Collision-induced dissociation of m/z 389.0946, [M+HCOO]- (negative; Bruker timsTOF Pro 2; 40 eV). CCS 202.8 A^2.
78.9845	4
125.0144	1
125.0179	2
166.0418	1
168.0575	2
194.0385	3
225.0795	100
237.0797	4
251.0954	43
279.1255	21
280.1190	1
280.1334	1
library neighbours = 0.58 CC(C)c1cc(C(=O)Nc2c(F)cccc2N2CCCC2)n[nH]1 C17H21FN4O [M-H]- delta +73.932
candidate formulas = C15H21ClN2O3S (+0.7 ppm), C8H12F4N8O3 (-1.3 ppm), C12H19ClF2N2O5 (+3.9 ppm), C24H12N2O (+4.2 ppm), C13H12N8O4 (-5.1 ppm); 95 CHNOPSFCl formulas within 10 ppm
formula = C15H21ClN2O3S
fragments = 279.1255 C15H20ClN2O-, 251.0954 C13H16ClN2O-, 225.0795 C11H14ClN2O-
rdbe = 6
smiles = C1CN(CC(=O)NCCCc2ccc(Cl)cc2)CCS1(=O)=O
